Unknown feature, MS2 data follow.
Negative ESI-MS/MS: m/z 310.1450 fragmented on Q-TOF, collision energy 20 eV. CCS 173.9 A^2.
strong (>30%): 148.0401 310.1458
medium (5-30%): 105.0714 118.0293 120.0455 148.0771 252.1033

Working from [M-H]-: M = 310.1450 + 1.0073 = 311.1523 Da.
10 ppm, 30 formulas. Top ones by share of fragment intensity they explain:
C19H21NO3 +0.4 ppm, 100%
C12H21N7OS -1.8 ppm, 100%
C15H17N7O +9.1 ppm, 100%
Spectrum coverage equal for C19H21NO3 and C15H17N7O. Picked C19H21NO3, +0.4 ppm, RDBE 10.
Diagnostic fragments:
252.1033 C16H14NO2-, loss of C3H6O
148.0771 C9H10NO-, loss of C10H10O2
148.0401 C8H6NO2-, loss of C11H14O
120.0455 C7H6NO-, loss of C12H14O2
118.0293 C7H4NO-, loss of C12H16O2
105.0714 C8H9-, loss of C11H11NO3
Substructures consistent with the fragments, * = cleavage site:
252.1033 *Oc1ccccc1C(*)NC(=O)Cc1ccccc1C
148.0771 *NC(=O)Cc1ccccc1C
105.0714 *Cc1ccccc1C
Match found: C19H21NO3 / Cc1ccccc1CC(=O)NC1c2ccccc2OCC1CO
